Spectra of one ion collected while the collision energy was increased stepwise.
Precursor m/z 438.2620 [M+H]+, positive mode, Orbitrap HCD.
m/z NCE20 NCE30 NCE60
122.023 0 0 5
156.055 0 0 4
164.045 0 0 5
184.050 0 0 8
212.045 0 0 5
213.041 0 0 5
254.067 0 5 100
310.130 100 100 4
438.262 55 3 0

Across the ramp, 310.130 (C16H16N5O2+) is the base peak at the low end and 254.067 (C12H8N5O2+) at the high end.
Composition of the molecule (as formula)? C23H31N7O2
Assigned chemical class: Pyrazolylpyridines
Compound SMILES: CCCN1CCN(C(=O)c2cnn(-c3cc(-c4nc(C(C)(C)C)no4)ccn3)c2C)CC1
